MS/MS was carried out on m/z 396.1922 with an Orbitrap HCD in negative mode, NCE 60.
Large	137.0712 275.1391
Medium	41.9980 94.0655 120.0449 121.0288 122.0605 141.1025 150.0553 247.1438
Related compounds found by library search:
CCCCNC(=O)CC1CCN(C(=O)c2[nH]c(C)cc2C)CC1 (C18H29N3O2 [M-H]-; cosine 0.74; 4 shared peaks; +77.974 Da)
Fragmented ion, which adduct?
[M-H]-
What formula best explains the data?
C22H27N3O4
Major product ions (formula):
275.1391 C15H19N2O3-, 247.1438 C14H19N2O2-, 150.0553 C8H8NO2-, 137.0712 C7H9N2O-, 121.0288 C7H5O2-, 120.0449 C7H6NO-, 94.0655 C6H8N-, 41.9980 CNO-
Which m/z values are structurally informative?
41.9980 = cyanate
Best-matching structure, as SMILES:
Cc1cc(C)c(C(=O)N2CCC(CC(=O)NCc3ccc4c(c3)OCO4)CC2)[nH]1
Compound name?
N-[(2H-1,3-BENZODIOXOL-5-YL)METHYL]-2-[1-(3,5-DIMETHYL-1H-PYRROLE-2-CARBONYL)PIPERIDIN-4-YL]ACETAMIDE
